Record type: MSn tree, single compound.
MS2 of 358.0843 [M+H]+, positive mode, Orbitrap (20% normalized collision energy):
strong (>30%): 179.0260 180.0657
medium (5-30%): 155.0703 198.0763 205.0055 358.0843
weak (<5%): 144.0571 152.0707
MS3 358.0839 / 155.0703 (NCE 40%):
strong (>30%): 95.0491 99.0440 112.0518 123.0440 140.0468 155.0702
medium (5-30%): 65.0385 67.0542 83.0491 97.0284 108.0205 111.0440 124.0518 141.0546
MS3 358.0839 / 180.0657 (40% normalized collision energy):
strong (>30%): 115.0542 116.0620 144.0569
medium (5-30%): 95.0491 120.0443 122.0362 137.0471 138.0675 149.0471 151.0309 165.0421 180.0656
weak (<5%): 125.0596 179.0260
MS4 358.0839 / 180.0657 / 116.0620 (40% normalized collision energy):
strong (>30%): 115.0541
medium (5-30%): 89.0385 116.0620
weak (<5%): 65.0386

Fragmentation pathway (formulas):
C19H17ClNO4+, minus C10H7ClO gives C9H10NO3+, minus H2NO3 gives C9H8+
{"formula": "C19H16ClNO4", "class": "Anilides", "smiles": "COc1cc(NC(=O)c2ccc(-c3ccc(Cl)cc3)o2)cc(OC)c1"}
